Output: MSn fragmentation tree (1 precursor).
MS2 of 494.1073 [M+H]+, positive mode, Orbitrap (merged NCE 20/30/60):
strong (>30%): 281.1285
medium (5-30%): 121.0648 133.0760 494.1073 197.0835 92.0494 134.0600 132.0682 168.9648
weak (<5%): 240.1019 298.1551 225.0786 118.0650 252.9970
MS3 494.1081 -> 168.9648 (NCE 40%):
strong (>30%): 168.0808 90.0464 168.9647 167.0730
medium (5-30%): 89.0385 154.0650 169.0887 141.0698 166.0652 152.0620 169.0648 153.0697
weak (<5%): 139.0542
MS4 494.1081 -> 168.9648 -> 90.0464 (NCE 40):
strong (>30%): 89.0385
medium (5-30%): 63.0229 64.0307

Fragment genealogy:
C25H25BrN3O3+ -(C18H19N3O3)-> C7H6Br+ -(Br)-> C7H6+
1. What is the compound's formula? C25H24BrN3O3
2. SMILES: COc1ccc(CC(=O)Nc2ccc(C(C)=NNC(=O)Cc3ccc(Br)cc3)cc2)cc1
3. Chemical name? N-(4-{N-[(4-bromophenyl)acetyl]ethanehydrazonoyl}phenyl)-2-(4-methoxyphenyl)acetamide
